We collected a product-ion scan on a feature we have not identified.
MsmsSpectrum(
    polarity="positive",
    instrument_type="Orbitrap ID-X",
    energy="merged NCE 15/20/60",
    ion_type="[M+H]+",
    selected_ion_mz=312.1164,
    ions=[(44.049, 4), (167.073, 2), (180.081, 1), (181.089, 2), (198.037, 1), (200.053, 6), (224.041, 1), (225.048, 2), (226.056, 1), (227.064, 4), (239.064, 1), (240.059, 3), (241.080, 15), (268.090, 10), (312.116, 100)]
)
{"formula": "C17H17N3OS", "groups": "aniline nitrogen; benzene ring; morpholine; thiophene; pyrimidine", "smiles": "Cc1sc2ncnc(N3CCOCC3)c2c1-c1ccccc1"}
